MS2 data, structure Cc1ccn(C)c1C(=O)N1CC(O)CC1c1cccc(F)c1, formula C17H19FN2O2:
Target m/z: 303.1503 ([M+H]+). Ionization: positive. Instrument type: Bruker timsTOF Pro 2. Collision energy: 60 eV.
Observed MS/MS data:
mz,intensity,formula
65.040,32,
67.055,86,
77.039,467,
78.035,86,
80.050,77,
81.058,61,C5H7N+
92.050,37,
93.058,213,
94.066,399,
96.082,51,C6H10N+
102.047,31,C8H6+
103.055,517,
108.082,31,
109.046,46,C7H6F+
121.077,30,
122.061,999,
125.039,20,
127.055,244,
145.045,78,C10H6F+
146.053,409,C10H7F+
Ion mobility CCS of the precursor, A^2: 165.4
